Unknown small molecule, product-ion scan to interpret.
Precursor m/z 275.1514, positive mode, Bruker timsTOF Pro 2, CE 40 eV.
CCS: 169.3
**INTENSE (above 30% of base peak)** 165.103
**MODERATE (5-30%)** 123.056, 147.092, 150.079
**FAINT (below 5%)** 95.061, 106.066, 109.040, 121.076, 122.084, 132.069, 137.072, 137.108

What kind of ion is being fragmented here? [M+H]+
Give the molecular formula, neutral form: C14H18N4O2
Elucidated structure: c1c(C(=O)Nc2ccncc2O)c(C(C)(C)C)nn1C
